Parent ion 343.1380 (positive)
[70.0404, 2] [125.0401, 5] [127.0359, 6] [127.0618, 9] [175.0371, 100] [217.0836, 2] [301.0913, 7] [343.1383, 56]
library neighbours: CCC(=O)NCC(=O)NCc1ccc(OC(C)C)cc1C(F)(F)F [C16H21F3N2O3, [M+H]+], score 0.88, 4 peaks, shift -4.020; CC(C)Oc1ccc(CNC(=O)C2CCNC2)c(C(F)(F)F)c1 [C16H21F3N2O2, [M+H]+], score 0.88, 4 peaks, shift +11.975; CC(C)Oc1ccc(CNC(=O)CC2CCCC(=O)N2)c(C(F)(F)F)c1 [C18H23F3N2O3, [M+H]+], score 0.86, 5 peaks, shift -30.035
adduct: [M+H]+
neutral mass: 342.1304
formula: C15H17F3N4O2
precursor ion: C15H18F3N4O2+
smiles: CC(C)Oc1ccc(CNC(=O)Cn2cncn2)c(C(F)(F)F)c1
instrument: Bruker timsTOF Pro 2
collision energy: 20/40/60 eV combined
ccs: 188.2
